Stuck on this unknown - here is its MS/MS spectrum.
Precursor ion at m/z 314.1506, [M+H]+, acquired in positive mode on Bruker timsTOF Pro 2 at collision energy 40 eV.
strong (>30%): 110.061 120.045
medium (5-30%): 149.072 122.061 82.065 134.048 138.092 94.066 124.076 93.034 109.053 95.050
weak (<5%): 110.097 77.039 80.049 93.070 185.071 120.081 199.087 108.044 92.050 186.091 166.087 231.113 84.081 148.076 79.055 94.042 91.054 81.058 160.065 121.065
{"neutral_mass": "313.1426", "precursor_ion": "C17H20N3O3+", "fragments": "149.072 C8H9N2O+, 138.092 C8H12NO+, 134.048 C7H6N2O+, 122.061 C7H8NO+, 120.045 C7H6NO+, 110.061 C6H8NO+, 94.066 C6H8N+, 82.065 C5H8N+", "formula": "C17H19N3O3", "rdbe": "10", "groups": "methoxy; benzene ring", "smiles": "CCc1noc(CC)c1Cc1nc(-c2ccccc2OC)no1", "name": "5-[(3,5-diethyl-1,2-oxazol-4-yl)methyl]-3-(2-methoxyphenyl)-1,2,4-oxadiazole"}
